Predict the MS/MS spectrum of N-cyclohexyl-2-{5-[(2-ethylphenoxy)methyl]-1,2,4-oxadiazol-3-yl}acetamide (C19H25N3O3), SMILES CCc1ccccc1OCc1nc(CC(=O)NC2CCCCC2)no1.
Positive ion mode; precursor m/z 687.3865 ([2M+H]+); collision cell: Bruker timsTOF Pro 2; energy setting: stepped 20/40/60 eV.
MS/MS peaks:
strong (>30%): 262.119 344.196
medium (5-30%): 245.094
weak (<5%): 97.038 135.082 172.077 217.100
